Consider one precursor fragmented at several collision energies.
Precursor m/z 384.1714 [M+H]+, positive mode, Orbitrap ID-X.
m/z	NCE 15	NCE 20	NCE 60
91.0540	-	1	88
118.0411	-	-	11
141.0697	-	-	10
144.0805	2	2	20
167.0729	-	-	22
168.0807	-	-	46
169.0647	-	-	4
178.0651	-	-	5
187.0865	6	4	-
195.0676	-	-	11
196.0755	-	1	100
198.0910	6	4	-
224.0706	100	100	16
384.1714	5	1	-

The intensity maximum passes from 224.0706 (C14H10NO2+) at low energy to 196.0755 (C13H10NO+) at high energy.
{"fragments": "224.0706 C14H10NO2+, 196.0755 C13H10NO+, 195.0676 C13H9NO+, 168.0807 C12H10N+, 167.0729 C12H9N+, 144.0805 C10H10N+, 91.0540 C7H7+", "formula": "C24H21N3O2", "class": "Organoheterocyclic compounds > Indoles and derivatives > Indoles", "smiles": "O=C(NCCc1c[nH]c2ccccc12)c1cc2occc2n1Cc1ccccc1"}
